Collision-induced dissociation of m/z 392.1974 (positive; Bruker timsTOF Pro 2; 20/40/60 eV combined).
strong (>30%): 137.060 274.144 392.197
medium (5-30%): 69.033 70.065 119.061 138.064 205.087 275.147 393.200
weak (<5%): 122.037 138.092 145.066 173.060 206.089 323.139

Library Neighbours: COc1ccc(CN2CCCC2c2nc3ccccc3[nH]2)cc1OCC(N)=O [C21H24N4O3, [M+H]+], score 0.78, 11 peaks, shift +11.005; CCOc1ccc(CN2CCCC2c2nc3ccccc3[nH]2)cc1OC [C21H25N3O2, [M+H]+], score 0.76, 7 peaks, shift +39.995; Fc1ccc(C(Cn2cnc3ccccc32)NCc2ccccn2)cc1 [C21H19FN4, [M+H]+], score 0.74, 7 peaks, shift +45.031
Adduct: [M+H]+
Formula: C23H25N3O3
Fragments: 274.144 C16H20NO3+; 205.087 C12H13O3+; 137.060 C8H9O2+; 119.061 C7H7N2+; 69.033 C4H5O+
Smiles: COc1cc(CN2CCCC2c2nc3ccccc3[nH]2)ccc1OC(=O)C1CC1
